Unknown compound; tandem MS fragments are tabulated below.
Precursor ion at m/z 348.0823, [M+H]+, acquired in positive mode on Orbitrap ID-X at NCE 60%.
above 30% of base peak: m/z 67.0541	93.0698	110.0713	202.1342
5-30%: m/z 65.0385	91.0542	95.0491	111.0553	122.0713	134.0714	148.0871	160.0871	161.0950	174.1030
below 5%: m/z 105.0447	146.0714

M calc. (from [M+H]+): 348.0823 - 1.0073 = 347.0750 Da
Allowing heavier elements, C15H18BrN5 fits at +1.3 ppm (RDBE 9).
Sub-formulas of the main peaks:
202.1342 C12H16N3+, loss of C3H3BrN2
160.0871 C9H10N3+, loss of C6H9BrN2
122.0713 C6H8N3+, loss of C9H11BrN2
110.0713 C5H8N3+, loss of C10H11BrN2
93.0698 C7H9+, loss of C8H10BrN5
91.0542 C7H7+, loss of C8H12BrN5
67.0541 C5H7+, loss of C10H12BrN5
Putative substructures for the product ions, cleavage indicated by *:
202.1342 *C1CC2CCC(C1)N2c1cncc(C)n1
160.0871 *C1CCC(*)N1c1cncc(C)n1
110.0713 *N(*)c1cncc(C)n1
Annotation: Cc1cncc(N2C3CCC2CC(n2cc(Br)cn2)C3)n1, C15H18BrN5
